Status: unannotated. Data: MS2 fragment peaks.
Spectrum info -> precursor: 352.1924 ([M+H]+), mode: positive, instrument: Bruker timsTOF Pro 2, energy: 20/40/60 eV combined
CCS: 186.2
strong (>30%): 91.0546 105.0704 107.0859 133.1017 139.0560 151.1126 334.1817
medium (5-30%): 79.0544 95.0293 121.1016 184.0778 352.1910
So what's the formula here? C19H26FNO4
Proposed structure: CC(Oc1cccc(F)c1)C(=O)NCC1CCC2(CCOCC2)C1O
